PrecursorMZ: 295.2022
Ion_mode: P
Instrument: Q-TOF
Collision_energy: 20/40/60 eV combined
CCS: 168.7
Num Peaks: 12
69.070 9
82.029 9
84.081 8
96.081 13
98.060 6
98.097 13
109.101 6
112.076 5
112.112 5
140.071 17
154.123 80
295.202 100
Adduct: [M+H]+
Candidate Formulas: C16H26N2O3 (+2.0 ppm), C14H31O4P (-3.6 ppm), C14H23FN6 (-6.5 ppm), C13H30N2O3S (-9.5 ppm); 13 CHNOPSFCl formulas within 10 ppm
Formula: C16H26N2O3
Fragments: 154.123 C9H16NO+; 140.071 C7H10NO2+; 98.097 C6H12N+
Groups: amide; morpholine
Smiles: CC1(C)CCCCN(C(=O)C(=O)N2CC3CCC(C2)O3)C1
